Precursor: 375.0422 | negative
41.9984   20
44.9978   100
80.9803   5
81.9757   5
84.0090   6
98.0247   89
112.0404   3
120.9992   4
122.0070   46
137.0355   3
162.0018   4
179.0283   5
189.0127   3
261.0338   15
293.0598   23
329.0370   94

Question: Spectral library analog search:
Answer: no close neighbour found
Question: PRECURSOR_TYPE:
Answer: [M+HCOO]-
Question: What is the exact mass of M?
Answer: 330.0441
Question: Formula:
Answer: C13H15ClN2O4S
Question: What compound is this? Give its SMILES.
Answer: COC(CNC(=O)CN1C(=O)CCC1=O)c1ccc(Cl)s1
Question: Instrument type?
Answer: Orbitrap ID-X, MSn scans merged into one pseudo-MS2
Question: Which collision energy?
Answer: stepped or merged NCE 15/20/40/60
